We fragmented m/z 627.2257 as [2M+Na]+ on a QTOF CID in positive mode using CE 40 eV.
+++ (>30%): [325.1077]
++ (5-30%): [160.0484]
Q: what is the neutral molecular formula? C15H15FN4O2. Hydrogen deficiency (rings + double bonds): 10. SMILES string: Cc1cc(NC(=O)C(=O)N2CCc3cccc(F)c32)nn1C. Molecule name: N-(1,5-dimethyl-1H-pyrazol-3-yl)-2-(7-fluoro-2,3-dihydro-1H-indol-1-yl)-2-oxoacetamide.
